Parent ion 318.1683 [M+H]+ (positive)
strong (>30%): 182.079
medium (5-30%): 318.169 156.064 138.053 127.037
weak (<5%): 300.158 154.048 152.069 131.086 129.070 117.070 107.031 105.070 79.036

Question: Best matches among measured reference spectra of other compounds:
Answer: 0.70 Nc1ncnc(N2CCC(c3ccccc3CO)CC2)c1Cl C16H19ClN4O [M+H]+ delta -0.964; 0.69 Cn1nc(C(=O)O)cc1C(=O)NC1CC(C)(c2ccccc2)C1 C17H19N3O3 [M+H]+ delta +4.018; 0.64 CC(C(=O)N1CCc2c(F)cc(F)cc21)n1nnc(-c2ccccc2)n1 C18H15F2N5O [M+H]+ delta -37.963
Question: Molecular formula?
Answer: C16H22F3NO2
Question: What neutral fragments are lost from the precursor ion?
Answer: H2O (water) to 300.158
Question: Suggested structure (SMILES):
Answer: CC(O)(CN1CCC(c2ccccc2CO)CC1)C(F)(F)F
Question: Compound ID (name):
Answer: 1,1,1-trifluoro-3-{4-[2-(hydroxymethyl)phenyl]piperidin-1-yl}-2-methylpropan-2-ol
Question: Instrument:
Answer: Bruker timsTOF Pro 2
Question: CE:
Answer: 40 eV
Question: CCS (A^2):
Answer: 170.8
